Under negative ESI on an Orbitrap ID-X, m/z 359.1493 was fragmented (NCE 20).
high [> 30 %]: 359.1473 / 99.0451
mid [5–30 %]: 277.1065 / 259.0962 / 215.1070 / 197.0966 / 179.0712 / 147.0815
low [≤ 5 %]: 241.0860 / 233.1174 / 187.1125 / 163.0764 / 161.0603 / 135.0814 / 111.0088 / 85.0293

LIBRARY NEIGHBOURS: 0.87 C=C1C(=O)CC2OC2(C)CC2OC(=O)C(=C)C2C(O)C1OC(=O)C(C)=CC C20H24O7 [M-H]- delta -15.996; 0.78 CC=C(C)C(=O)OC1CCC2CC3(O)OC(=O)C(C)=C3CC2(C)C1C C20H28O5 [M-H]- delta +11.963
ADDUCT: [M-H]-
CANDIDATE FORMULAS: C10H22F2N6O6 (-0.9 ppm), C15H31Cl2FN2S (-0.9 ppm), C21H25FO2S (+1.8 ppm), C20H24O6 (-2.0 ppm), C11H23F3N6O2S (+2.9 ppm); 39 CHNOPSFCl formulas within 5 ppm
FORMULA: C20H24O6
FRAGMENTS: 277.1065 C15H17O5-, 259.0962 C15H15O4-, 99.0451 C5H7O2-
SMILES: C=C1C(=O)OC2CC(C)=CC(=O)C=C(C)C(OC(=O)C(C)=CC)C(O)C12
